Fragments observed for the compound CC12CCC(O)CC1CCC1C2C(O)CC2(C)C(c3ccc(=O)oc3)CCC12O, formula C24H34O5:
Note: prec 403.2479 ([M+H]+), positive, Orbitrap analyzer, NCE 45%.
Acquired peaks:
mass;Relative;label
81.0697;600;C6H9+
93.0697;705;C7H9+
95.0854;581;C7H11+
107.0855;999;C8H11+
133.1012;588;C10H13+
145.1009;833;C11H13+
147.1171;632;C11H15+
159.1168;684;C12H15+
